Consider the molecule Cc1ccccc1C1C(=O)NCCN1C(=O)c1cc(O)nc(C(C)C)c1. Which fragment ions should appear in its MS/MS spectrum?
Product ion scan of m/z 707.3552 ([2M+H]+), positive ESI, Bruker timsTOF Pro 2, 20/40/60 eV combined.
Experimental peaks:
# 30-100%
354.1819 [C20H24N3O3+]
# 5-30%
262.1195 [C13H16N3O3+] 164.0714 [C9H10NO2+] 207.1131 [C11H15N2O2+]
# 0-5%
326.1862 [C19H24N3O2+] 234.1251 [C12H16N3O2+]
